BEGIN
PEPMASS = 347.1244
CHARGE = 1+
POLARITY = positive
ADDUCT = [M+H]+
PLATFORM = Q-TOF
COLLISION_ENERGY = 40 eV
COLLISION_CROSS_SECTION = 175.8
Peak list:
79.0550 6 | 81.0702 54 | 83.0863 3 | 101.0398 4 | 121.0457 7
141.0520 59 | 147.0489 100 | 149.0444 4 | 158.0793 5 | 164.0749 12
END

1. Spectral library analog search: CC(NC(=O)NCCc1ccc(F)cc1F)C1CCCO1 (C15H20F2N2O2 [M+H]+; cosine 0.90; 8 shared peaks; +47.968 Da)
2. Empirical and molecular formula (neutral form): C15H20F2N2O3S
3. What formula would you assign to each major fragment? 164.0749 C6H14NO2S+, 147.0489 C6H11O2S+, 141.0520 C8H7F2+, 81.0702 C6H9+
4. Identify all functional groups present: sulfone; urea; benzene ring; aryl fluoride
5. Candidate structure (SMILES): O=C(NCCc1c(F)cccc1F)NCC1CCS(=O)(=O)CC1
